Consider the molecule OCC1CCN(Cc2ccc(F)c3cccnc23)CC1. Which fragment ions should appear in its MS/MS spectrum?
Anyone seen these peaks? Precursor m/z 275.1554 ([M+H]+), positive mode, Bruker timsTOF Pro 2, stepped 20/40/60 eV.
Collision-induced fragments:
133.045;12  134.041;9  140.050;6(C10H6N+)  159.048;6(C10H6FN+)  160.056;100(C10H7FN+)  275.156;46(C16H20FN2O+)
Ion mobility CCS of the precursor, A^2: 160.0
